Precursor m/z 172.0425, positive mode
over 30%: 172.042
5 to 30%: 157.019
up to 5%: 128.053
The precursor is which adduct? [M+H]+
Which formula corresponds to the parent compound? C7H9NO2S
Which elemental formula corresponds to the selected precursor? C7H10NO2S+
Assigned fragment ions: 157.019 C6H7NO2S+, 128.053 C6H10NS+
Molecular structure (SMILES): C(=O)(O)c1cnc(C(C)C)s1
MS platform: Orbitrap ID-X
Energy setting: NCE 20
